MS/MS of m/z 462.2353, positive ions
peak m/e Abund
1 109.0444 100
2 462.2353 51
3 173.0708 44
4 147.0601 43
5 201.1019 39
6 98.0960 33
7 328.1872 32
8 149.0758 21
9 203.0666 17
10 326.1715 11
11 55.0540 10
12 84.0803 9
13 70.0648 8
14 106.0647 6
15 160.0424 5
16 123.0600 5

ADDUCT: [M+H]+
FORMULA: C28H29F2N3O
FRAGMENTS: 328.1872 C21H24F2N+; 203.0666 C13H9F2+; 201.1019 C12H13N2O+; 173.0708 C10H9N2O+; 149.0758 C10H10F+; 147.0601 C10H8F+; 109.0444 C7H6F+; 98.0960 C6H12N+
DIAGNOSTIC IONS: 109.0444 = fluorobenzyl, 84.0803 = tetrahydropyridinium (piperidine type)
CLASS: Diphenylmethanes
GROUPS: tertiary amine, benzene ring, piperidine, imidazole, aryl fluoride
SMILES: O=c1[nH]c2ccccc2n1C1CCN(CCCC(c2ccc(F)cc2)c2ccc(F)cc2)CC1
NAME: pimozide
INSTRUMENT: Orbitrap ID-X
COLLISION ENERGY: merged NCE 20/45/60
